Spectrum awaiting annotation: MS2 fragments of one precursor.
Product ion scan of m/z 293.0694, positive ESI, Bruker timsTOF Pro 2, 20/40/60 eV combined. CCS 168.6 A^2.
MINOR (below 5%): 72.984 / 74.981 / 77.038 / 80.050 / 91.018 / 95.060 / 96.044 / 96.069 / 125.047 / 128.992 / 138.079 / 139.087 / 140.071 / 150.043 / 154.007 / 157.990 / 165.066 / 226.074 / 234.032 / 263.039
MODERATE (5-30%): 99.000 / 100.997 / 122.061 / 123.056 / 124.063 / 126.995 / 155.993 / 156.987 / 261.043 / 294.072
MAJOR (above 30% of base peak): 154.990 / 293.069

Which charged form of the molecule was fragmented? [M+H]+
Predicted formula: C14H13ClN2O3
Which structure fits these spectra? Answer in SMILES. COc1ccc(NC(=O)c2ccc(O)c(Cl)c2)c(C)n1
So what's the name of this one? 3-chloro-4-hydroxy-N-(6-methoxy-2-methylpyridin-3-yl)benzamide
